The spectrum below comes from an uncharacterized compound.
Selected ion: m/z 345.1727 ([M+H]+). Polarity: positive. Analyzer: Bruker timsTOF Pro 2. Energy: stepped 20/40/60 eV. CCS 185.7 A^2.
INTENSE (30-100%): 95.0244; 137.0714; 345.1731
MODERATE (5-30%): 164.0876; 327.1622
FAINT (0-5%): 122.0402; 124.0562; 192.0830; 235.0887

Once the [M+H]+ adduct is accounted for, M = 345.1727 - 1.0073 = 344.1654 Da.
Formula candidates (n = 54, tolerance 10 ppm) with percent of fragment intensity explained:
C18H21FN4O2 +1.7 ppm, 100%
C11H18F2N10O +6.1 ppm, 99%
C13H24N6O3S +6.9 ppm, 98%
Coverage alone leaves C18H21FN4O2 and C11H18F2N10O tied. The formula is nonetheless C18H21FN4O2 (+1.7 ppm, RDBE 10).
Diagnostic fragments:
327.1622 C18H20FN4O+, loss of water (H2O)
164.0876 C10H11FN+, loss of C8H11N3O2
137.0714 C7H9N2O+, loss of C11H13FN2O
95.0244 C4H3N2O+, loss of C14H19FN2O
On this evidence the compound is N-[1-(2-fluorophenyl)-2-oxopiperidin-3-yl]-1-(propan-2-yl)-1H-pyrazole-4-carboxamide (C18H21FN4O2), SMILES C1CC(NC(=O)c2cnn(C(C)C)c2)C(=O)N(c2ccccc2F)C1.
